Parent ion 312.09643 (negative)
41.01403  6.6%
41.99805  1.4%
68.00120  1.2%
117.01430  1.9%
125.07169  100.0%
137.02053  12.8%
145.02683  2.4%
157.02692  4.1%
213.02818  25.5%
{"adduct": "[M-H]-", "candidate_formulas": "C14H14F3N3O2 (-0.3 ppm), C12H11N9O2 (+0.4 ppm), C7H14F3N9S (-2.5 ppm); 26 CHNOPSFCl formulas within 5 ppm", "formula": "C14H14F3N3O2", "smiles": "CCCCC(=O)Nc1nnc(-c2ccc(C(F)(F)F)cc2)o1", "instrument": "Orbitrap ID-X", "collision_energy": "NCE 60%"}
